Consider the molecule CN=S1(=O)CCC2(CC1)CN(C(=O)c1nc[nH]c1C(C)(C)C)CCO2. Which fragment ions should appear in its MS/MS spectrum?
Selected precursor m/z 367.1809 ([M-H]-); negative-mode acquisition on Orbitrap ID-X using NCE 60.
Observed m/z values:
abundant [>30%]: 123.0922 [C7H11N2-]
less abundant [5-30%]: 167.0819 192.1134 [C10H14N3O-] 210.1241 [C10H16N3O2-]
low abundance [<5%]: 41.9981 [CNO-] 95.0497 [C6H7O-] 107.0610 [C6H7N2-] 108.0323 [C5H4N2O-]
